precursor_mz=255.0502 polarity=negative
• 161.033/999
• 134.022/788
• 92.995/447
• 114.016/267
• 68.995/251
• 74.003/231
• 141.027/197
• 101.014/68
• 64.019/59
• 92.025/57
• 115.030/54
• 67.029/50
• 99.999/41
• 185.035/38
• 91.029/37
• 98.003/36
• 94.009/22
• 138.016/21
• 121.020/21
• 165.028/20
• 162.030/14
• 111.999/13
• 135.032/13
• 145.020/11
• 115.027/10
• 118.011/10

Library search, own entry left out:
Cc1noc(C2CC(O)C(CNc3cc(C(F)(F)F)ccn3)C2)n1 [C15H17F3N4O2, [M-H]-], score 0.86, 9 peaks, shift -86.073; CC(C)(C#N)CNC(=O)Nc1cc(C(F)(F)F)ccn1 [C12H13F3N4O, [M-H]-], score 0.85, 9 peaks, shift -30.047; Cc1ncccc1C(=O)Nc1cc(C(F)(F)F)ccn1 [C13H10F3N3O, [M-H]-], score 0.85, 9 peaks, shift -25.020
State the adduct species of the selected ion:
[M-H]-
Monoisotopic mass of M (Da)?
256.0572
Chemical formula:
C10H7F3N4O
SMILES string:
O=C(Nc1cc(C(F)(F)F)ccn1)c1cc[nH]n1
Compound:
N-[4-(trifluoromethyl)pyridin-2-yl]-1H-pyrazole-3-carboxamide
Which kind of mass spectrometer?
Bruker timsTOF Pro 2
Collision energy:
60 eV
CCS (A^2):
147.9
